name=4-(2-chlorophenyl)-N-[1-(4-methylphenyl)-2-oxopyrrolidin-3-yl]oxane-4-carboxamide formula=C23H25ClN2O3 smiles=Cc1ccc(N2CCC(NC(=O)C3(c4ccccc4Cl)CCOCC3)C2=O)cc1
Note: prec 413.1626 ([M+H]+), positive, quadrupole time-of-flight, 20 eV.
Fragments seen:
Big peaks, > 30 % at m/z 191.1185 [C11H15N2O+] / 195.0575 [C11H12ClO+] / 413.1639 [C23H26ClN2O3+].
Mid-size peaks, 5–30 % at m/z 201.1030 [C12H13N2O+] / 395.1533 [C23H24ClN2O2+].
Small peaks, ≤ 5 % at m/z 125.0160 [C7H6Cl+] / 151.0314 [C9H8Cl+] / 174.0917 [C11H12NO+] / 177.0475 [C11H10Cl+].
CCS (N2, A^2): 199.6
